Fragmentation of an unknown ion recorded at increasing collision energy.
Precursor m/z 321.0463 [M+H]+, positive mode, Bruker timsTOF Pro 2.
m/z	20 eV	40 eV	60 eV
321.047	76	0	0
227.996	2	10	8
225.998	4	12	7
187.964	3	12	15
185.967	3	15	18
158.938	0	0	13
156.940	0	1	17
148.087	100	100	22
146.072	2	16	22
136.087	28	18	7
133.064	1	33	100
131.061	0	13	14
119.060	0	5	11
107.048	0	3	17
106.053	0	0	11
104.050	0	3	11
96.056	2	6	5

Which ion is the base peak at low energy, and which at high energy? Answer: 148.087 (C8H10N3+) and 133.064 (C7H7N3+), respectively.
fragments	225.998 C8H9BrN3+; 185.967 C5H5BrN3+; 156.940 C4H2BrN2+; 148.087 C8H10N3+; 146.072 C8H8N3+; 136.087 C7H10N3+; 133.064 C7H7N3+; 131.061 C8H7N2+
formula	C12H13BrN6
name	6-[1-(5-bromopyrimidin-2-yl)pyrrolidin-2-yl]pyridazin-3-amine
smiles	Nc1ccc(C2CCCN2c2ncc(Br)cn2)nn1
